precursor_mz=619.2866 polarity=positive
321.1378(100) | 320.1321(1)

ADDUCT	[2M+Na]+
FORMULA	C15H20F2N2O2
PRECURSOR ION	C30H40F4N4NaO4+
INSTRUMENT	Bruker timsTOF Pro 2
COLLISION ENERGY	stepped 20/40/60 eV
CCS	238.5
